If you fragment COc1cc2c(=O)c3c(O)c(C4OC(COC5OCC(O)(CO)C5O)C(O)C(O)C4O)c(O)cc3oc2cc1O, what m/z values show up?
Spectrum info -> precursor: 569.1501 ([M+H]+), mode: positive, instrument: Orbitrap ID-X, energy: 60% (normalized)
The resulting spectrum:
peak_list:
  57.033: 21
  69.033: 47
  85.028: 34
  87.044: 14
  97.028: 16
  271.061: 36
  272.032: 9
  274.048: 9
  275.056: 9
  285.076: 13
  287.056: 100
  298.047: 12
  299.056: 21
  302.042: 10
  313.071: 38
  317.066: 44
